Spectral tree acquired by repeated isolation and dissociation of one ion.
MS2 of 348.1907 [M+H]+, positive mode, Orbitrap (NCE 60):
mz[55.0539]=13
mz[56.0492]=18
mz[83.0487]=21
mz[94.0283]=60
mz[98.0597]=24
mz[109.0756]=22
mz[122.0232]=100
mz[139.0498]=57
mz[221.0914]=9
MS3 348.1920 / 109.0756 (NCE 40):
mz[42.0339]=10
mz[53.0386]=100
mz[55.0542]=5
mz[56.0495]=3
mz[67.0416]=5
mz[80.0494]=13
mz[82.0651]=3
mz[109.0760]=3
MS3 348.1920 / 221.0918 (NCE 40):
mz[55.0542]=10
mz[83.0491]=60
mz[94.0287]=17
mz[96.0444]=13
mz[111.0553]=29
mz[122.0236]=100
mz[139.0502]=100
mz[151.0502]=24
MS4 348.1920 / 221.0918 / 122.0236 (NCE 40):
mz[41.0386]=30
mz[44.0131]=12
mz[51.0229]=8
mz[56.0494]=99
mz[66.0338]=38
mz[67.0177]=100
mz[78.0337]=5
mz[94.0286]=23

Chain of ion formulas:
C18H26N3O4+, minus C12H17NO4 gives C6H9N2+
C18H26N3O4+, minus C7H13NO gives C11H13N2O3+, minus C5H9NO gives C6H4NO2+
FORMULA	C18H25N3O4
SMILES	C1CCCCC1Oc1cc(C(=O)N2CCC(O)(C(N)=O)CC2)ccn1
